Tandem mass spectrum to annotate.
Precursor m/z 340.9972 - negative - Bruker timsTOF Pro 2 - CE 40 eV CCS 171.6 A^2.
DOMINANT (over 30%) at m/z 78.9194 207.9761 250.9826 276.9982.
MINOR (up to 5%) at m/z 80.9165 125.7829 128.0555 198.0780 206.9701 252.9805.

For [M-H]- the neutral molecule weighs 340.9972 + 1.0073 = 342.0045.
Allowing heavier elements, C13H15BrN2O2S fits at +2.1 ppm (RDBE 7).
Candidate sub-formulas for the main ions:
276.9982 C12H10BrN2O-, loss of CH4OS
250.9826 C10H8BrN2O-, loss of C3H6OS
207.9761 C9H7BrN-, loss of C4H7NO2S
198.0780 C12H10N2O-, loss of CH4BrOS
78.9194 Br-, loss of C13H14N2O2S; bromide
Assigned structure Cc1ccc(Br)c2[nH]c(C(=O)NCCS(C)=O)cc12; molecular formula C13H15BrN2O2S.
The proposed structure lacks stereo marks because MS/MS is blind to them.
